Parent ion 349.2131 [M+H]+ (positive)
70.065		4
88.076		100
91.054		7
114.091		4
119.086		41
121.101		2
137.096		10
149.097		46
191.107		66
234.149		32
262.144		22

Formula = C19H28N2O4
Smiles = C(C)(NC(=O)CCOc1cc(C)cc(C)c1C)C(=O)N1CCOCC1
Instrument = Bruker timsTOF Pro 2
Collision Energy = 20/40/60 eV combined
Ccs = 189.8
